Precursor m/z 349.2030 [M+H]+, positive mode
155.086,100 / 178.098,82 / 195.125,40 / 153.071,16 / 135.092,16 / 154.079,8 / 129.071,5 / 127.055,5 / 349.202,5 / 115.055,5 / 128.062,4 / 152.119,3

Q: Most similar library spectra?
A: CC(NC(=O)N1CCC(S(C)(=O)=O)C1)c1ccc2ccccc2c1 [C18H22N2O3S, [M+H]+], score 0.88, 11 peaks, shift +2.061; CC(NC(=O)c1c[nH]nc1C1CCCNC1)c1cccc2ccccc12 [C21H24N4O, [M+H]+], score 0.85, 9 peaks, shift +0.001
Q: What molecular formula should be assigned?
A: C21H24N4O
Q: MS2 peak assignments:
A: 195.125 C9H15N4O+, 178.098 C9H12N3O+, 155.086 C12H11+
Q: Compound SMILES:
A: CC(NC(=O)N1CCC(c2c[nH]cn2)CC1)c1cccc2ccccc12
Q: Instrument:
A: Bruker timsTOF Pro 2
Q: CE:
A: 20/40/60 eV combined
Q: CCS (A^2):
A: 176.6
